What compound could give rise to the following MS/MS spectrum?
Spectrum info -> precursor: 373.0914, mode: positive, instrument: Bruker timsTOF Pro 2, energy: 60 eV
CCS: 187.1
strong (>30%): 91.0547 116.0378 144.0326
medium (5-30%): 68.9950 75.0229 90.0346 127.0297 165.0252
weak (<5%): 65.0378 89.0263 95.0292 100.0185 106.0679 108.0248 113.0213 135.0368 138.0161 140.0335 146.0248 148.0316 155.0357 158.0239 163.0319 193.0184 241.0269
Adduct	[M+H]+
Precursor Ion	C18H12F3N4O2+
Fragments	91.0547 C7H7+; 75.0229 C6H3+; 68.9950 CF3+
Diagnostic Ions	91.0547 = benzyl/tropylium
Formula	C18H11F3N4O2
Groups	benzene ring; trifluoromethyl
Smiles	FC(F)(F)c1nc(-c2ccc(-c3nc(Cc4ccccc4)no3)cc2)no1
Name	3-[4-(3-benzyl-1,2,4-oxadiazol-5-yl)phenyl]-5-(trifluoromethyl)-1,2,4-oxadiazole
